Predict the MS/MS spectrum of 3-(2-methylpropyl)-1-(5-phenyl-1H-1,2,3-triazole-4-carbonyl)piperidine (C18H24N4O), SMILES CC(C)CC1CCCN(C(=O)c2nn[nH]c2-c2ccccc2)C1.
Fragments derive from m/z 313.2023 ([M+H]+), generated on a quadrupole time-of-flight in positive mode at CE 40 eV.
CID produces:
89.039=82
91.055=38
103.055=53
104.050=71 (C7H6N+)
116.050=40
118.065=40
140.143=66 (C9H18N+)
142.160=110 (C9H20N+)
146.060=95
172.051=1000 (C9H6N3O+)
196.113=38
212.144=39
CCS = 256.9
